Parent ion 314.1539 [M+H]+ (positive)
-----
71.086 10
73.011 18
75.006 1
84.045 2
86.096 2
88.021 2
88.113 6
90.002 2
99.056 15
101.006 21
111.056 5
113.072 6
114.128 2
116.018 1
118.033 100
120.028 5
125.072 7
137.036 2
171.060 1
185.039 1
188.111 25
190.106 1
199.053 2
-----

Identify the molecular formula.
C14H23N3O3S
Q: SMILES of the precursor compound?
Cc1cc(NC(=O)C(C)SCC(=O)NC(C)C(C)C)no1
Instrument:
Bruker timsTOF Pro 2
Energy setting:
40 eV
Collision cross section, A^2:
175.4
